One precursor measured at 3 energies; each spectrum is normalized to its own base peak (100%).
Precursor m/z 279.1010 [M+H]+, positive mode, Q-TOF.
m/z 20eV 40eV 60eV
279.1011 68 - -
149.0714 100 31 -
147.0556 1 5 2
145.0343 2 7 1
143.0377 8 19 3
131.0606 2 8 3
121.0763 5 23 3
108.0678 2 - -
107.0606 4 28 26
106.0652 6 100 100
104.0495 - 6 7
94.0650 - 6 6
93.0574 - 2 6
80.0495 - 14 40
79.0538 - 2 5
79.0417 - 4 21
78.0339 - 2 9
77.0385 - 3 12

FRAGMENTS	149.0714 C8H9N2O+, 143.0377 C6H8ClN2+, 121.0763 C7H9N2+, 107.0606 C6H7N2+, 80.0495 C5H6N+, 79.0417 C5H5N+, 77.0385 C6H5+
FORMULA	C13H15ClN4O
SMILES	Cc1nn(CC(=O)NCc2ccncc2)c(C)c1Cl
